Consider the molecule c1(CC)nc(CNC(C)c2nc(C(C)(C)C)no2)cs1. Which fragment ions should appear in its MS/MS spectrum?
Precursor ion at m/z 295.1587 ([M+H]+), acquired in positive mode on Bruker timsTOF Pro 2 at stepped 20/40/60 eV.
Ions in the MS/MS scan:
m/z (Th)	RelativeIntensity	ion
169.0803	1.00	C8H13N2S+
126.0376	1.00	C6H8NS+
70.9955	0.16
